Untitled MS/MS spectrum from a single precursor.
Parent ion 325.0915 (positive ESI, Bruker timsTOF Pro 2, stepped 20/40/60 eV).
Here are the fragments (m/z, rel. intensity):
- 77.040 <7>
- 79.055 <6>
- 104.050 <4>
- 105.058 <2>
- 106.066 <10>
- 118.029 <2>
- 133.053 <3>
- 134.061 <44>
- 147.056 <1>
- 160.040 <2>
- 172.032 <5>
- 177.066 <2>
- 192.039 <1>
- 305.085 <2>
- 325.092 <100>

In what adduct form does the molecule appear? [M+H]+
Which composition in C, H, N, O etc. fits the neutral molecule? C14H11F3N4O2
Translate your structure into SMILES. Cc1ccc2oc(C(=O)Nc3[nH]nc(C(F)(F)F)c3C)cc2n1
